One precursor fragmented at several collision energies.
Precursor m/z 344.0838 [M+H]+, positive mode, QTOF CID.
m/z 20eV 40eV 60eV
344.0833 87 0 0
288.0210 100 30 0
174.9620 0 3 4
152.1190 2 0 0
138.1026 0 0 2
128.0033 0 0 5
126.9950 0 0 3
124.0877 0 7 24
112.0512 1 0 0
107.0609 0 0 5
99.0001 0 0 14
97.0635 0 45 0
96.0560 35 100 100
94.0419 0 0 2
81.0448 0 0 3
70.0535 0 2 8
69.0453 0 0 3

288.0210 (C10H11ClN3O3S+) dominates at low energy and 96.0560 (C4H6N3+) at high energy.
Product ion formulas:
288.0210 C10H11ClN3O3S+; 124.0877 C6H10N3+; 99.0001 C5H4Cl+; 96.0560 C4H6N3+
So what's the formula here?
C14H18ClN3O3S
Structure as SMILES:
c1c(S(=O)(=O)Nc2cnn(C(C)CC)c2C)ccc(Cl)c1O
Name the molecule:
N-[1-(butan-2-yl)-5-methyl-1H-pyrazol-4-yl]-4-chloro-3-hydroxybenzene-1-sulfonamide
